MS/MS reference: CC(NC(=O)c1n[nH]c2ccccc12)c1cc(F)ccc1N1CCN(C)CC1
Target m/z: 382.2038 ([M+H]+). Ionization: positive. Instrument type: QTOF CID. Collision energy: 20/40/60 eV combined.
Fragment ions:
'70.066','12' / '109.045','2' / '135.048','4' / '136.056','8' / '145.040','23' / '148.056','9' / '149.063','8' / '150.071','10' / '162.072','13' / '163.079','10' / '164.086','5' / '178.103','38' / '188.082','10' / '192.106','4' / '195.130','6' / '205.114','2' / '206.122','16' / '221.145','100' / '382.205','70'
Collision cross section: 191.3
